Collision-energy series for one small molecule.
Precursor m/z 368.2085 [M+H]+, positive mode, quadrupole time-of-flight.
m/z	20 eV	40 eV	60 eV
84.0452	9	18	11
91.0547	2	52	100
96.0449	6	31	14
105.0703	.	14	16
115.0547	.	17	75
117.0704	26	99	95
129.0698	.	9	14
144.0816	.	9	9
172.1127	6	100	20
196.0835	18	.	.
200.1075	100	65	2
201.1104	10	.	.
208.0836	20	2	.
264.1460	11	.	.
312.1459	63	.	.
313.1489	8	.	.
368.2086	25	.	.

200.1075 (C13H14NO+) rules the low-energy spectrum, and 91.0547 (C7H7+) rules the high-energy one.
FRAGMENTS	312.1459 C16H18N5O2+, 264.1460 C12H18N5O2+, 208.0836 C8H10N5O2+, 200.1075 C13H14NO+, 196.0835 C7H10N5O2+, 172.1127 C12H14N+, 129.0698 C10H9+, 117.0704 C9H9+
FORMULA	C20H25N5O2
SMILES	CC(C)(C)n1cc(C(=O)NC2CC(=O)N(C3CC3c3ccccc3)C2)nn1
NAME	1-tert-butyl-N-[5-oxo-1-(2-phenylcyclopropyl)pyrrolidin-3-yl]-1H-1,2,3-triazole-4-carboxamide
